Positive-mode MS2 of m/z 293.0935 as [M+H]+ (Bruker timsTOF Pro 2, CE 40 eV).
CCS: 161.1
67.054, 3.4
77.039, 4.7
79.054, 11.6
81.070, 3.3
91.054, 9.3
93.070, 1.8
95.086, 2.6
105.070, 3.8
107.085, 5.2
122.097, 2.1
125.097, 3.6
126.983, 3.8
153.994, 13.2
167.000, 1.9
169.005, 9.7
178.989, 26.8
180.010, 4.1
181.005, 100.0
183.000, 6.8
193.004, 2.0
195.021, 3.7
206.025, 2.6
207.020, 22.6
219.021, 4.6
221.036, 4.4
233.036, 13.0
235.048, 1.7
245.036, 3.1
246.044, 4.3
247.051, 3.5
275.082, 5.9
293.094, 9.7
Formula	C12H15F3N2OS
Precursor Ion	C12H16F3N2OS+
Fragments	207.020 C7H6F3N2S+, 181.005 C5H4F3N2S+, 178.989 C5H2F3N2S+
Groups	alcohol; piperidine; thiazole; trifluoromethyl
Smiles	OC1(C2CCN(c3ncc(C(F)(F)F)s3)CC2)CC1
